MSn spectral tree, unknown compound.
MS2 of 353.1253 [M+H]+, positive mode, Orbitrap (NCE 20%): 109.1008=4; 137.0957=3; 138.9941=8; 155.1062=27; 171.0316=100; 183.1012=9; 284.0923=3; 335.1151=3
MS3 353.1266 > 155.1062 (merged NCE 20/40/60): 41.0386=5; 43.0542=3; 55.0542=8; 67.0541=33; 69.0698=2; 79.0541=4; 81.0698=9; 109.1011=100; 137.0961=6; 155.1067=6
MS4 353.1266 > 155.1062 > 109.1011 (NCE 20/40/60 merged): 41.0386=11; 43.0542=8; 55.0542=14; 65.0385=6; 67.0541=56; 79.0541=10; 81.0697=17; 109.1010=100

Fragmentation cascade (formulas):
C17H22ClN2O4+ -(C8H7ClN2O2)-> C9H15O2+ -(CH2O2)-> C8H13+
{"formula": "C17H21ClN2O4", "smiles": "CC1(C(=O)O)CCC(C(=O)NNC(=O)c2ccccc2Cl)C1(C)C"}
